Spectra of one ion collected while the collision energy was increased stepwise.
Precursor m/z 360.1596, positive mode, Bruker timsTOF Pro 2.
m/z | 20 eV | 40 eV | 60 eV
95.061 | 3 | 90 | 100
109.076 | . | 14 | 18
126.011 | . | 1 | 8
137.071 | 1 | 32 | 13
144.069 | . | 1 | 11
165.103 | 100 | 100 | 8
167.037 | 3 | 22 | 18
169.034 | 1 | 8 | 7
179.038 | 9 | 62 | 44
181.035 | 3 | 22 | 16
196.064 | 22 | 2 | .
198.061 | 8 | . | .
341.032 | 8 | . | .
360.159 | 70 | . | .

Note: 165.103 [C9H13N2O+] is the top peak at low CE, replaced by 95.061 [C5H7N2+] once the energy is high.
- What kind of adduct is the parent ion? [M+H]+
- Molecular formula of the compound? C18H22ClN5O
- Enter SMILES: Cn1cc(C2OCCCC2NCc2nc3cc(Cl)ccc3n2C)cn1
